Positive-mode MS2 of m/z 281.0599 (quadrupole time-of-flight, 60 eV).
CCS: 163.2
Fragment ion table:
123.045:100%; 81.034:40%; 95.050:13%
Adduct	[M+H]+
Formula	C12H12N2O4S
Fragments	123.045 C7H7O2+, 95.050 C6H7O+, 81.034 C5H5O+
Smiles	O=C(O)c1csc(CNC(=O)c2cc(C)oc2C)n1
